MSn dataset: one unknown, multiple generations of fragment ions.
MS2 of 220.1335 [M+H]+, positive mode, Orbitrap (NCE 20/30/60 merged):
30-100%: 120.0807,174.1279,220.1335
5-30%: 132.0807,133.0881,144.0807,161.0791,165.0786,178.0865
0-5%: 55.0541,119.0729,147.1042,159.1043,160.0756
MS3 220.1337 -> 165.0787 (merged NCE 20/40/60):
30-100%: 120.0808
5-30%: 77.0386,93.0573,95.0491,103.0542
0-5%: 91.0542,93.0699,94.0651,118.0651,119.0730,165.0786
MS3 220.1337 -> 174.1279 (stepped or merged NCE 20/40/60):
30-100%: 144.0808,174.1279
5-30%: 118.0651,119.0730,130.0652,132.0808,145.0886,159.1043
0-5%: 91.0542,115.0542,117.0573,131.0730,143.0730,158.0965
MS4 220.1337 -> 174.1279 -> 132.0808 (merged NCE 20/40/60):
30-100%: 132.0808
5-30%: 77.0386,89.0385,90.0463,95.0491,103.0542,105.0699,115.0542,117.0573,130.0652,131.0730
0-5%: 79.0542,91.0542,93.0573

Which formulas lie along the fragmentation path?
C13H18NO2+ -(C4H7)-> C9H11NO2+
C13H18NO2+ -(CH2O2)-> C12H16N+ -(C3H6)-> C9H10N+
What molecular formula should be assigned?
C13H17NO2
Candidate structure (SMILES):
C=C(C)CNc1ccc(C(C)C(=O)O)cc1
Name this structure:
alminoprofen
